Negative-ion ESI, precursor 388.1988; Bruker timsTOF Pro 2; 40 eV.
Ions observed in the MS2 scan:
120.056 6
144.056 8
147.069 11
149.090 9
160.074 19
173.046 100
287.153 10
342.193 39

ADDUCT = [M+HCOO]-
FORMULA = C18H25N5O2
PRECURSOR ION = C19H26N5O4-
SMILES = CCn1cc(-c2nn(C)cc2C(=O)NC2CCOC3(CCC3)C2)cn1
